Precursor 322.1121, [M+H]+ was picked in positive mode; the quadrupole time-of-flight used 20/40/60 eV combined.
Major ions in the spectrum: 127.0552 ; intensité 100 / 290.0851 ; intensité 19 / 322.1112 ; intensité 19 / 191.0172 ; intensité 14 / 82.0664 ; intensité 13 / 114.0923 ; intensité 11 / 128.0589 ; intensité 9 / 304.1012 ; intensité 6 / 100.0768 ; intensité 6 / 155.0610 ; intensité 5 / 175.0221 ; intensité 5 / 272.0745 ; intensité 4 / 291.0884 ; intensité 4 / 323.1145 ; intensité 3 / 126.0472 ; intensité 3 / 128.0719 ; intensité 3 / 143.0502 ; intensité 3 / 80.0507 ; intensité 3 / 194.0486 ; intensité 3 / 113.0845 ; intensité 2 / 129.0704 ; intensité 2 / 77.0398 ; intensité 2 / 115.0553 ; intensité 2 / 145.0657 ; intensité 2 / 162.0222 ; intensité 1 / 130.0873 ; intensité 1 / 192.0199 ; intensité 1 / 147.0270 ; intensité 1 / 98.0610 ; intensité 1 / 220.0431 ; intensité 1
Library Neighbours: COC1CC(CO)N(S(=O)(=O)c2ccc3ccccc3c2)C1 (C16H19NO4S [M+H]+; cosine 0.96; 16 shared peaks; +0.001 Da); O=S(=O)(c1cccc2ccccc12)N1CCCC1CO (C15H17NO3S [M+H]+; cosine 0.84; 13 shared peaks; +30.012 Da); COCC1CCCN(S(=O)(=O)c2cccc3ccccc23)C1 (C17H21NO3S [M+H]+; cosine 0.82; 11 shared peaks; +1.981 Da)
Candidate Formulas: C16H19NO4S (+4.2 ppm), C9H14ClF2N9 (+6.1 ppm), C11H20ClN5O2S (+6.9 ppm); 50 CHNOPSFCl formulas within 10 ppm
Formula: C16H19NO4S
Rdbe: 8
Smiles: COC1CC(CO)N(S(=O)(=O)c2cccc3ccccc23)C1
